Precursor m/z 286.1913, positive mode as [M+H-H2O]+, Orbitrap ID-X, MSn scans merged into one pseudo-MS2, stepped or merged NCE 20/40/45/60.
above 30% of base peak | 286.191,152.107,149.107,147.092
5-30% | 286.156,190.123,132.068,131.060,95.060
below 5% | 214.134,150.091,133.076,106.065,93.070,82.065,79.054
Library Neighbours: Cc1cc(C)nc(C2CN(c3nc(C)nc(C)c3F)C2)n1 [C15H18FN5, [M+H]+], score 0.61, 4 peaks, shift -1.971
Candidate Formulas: C17H25N3O2 (-0.3 ppm), C10H25N9S (-2.6 ppm), C12H25F4N3O (+4.0 ppm), C10H22FN9O (+4.8 ppm); 6 CHNOPSFCl formulas within 5 ppm
Formula: C17H25N3O2
Groups: alcohol; tertiary amine; pyrrolidine; pyrazole
Smiles: Cn1nccc1C1OCCC1CN1CC2CC3CC2C1C3O
